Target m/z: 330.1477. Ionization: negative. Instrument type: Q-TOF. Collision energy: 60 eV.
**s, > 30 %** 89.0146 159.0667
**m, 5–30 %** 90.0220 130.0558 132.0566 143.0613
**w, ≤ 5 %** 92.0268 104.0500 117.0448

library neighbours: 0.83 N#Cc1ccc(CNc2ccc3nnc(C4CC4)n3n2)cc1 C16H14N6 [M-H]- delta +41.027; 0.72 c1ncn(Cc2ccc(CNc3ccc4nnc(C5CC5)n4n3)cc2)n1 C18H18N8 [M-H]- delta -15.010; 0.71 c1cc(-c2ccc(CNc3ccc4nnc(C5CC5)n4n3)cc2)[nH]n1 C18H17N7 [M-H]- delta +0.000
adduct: [M-H]-
neutral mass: 331.1545
formula: C18H17N7
fragments: 159.0667 C8H7N4-; 143.0613 C9H7N2-
name: 3-cyclopropyl-N-{[4-(1H-pyrazol-1-yl)phenyl]methyl}-[1,2,4]triazolo[4,3-b]pyridazin-6-amine
smiles: c1ccn(-c2ccc(CNc3ccc4nnc(C5CC5)n4n3)cc2)n1
